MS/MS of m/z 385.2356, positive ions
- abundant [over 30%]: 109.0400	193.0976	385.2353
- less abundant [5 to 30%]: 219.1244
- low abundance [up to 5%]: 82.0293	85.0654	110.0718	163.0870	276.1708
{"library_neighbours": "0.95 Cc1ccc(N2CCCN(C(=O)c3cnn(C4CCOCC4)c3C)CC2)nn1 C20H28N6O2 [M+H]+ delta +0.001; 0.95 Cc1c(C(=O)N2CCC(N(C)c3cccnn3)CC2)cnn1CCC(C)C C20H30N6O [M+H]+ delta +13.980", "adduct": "[M+H]+", "neutral_mass": "384.2274", "candidate_formulas": "C20H28N6O2 (+2.5 ppm), C12H33ClN10S (-4.1 ppm), C20H30F6 (+8.2 ppm); 53 CHNOPSFCl formulas within 10 ppm", "formula": "C20H28N6O2", "precursor_ion": "C20H29N6O2+", "groups": "amide; piperidine; pyrazole", "smiles": "Cc1c(C(=O)N2CCC(N(C)c3cccnn3)CC2)cnn1C1CCOCC1", "instrument": "Bruker timsTOF Pro 2", "collision_energy": "20/40/60 eV combined", "ccs": "201.8"}
